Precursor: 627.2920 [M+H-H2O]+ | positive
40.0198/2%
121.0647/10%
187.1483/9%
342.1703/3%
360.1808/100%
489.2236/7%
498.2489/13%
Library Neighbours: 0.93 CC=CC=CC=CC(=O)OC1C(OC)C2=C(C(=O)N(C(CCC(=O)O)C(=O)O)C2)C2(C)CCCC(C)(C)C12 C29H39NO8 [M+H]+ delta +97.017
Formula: C33H44N2O11
Fragments: 498.2489 C28H36NO7+, 489.2236 C25H33N2O8+, 360.1808 C20H26NO5+, 187.1483 C14H19+, 121.0647 C8H9O+
Smiles: CC=CC=CC=CC(=O)OC1C(NC(CCC(=O)O)C(=O)O)C2=C(C(=O)N(C(CCC(=O)O)C(=O)O)C2)C2(C)CCCC(C)(C)C12
Instrument: Orbitrap ID-X
Collision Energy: NCE 15
